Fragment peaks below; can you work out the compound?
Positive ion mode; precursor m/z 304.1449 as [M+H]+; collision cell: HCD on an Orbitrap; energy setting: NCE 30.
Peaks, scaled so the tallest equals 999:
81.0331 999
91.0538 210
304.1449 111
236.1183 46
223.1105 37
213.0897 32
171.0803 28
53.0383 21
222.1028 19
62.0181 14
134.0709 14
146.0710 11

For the [M+H]+ case the neutral comes to 304.1449 - 1.0073 = 303.1376 Da.
Tolerance 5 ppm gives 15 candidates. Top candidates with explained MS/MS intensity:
C19H17N3O +1.5 ppm, 99%
C9H15F2N9O +2.8 ppm, 99%
C11H21N5O3S +3.7 ppm, 99%
Fragment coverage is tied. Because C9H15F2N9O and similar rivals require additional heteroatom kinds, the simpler C19H17N3O is chosen (+1.5 ppm; RDBE 13).
The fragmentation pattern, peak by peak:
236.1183 C15H14N3+, loss of C4H4O
213.0897 C12H11N3O+, loss of C7H7
91.0538 C7H7+, loss of C12H11N3O; benzyl/tropylium
81.0331 C5H5O+, loss of C14H13N3
Substructure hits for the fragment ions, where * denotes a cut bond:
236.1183 *CNc1nc2ccccc2n1Cc1ccccc1
213.0897 *n1c(NCc2ccco2)nc2ccccc21
91.0538 *Cc1ccccc1
81.0331 *Cc1ccco1
Correct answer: c1ccc(Cn2c(NCc3ccco3)nc3ccccc32)cc1 with formula C19H17N3O
Superclass/class: Organoheterocyclic compounds / Benzimidazoles
